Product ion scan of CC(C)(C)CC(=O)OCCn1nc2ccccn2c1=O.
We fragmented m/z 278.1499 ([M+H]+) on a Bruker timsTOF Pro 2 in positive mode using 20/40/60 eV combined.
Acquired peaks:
[71.0856,3%]
[78.0340,6%]
[93.0450,18%]
[99.0808,14%]
[107.0605,3%]
[119.0609,5%]
[136.0512,6%]
[162.0671,28%]
[180.0775,100%]
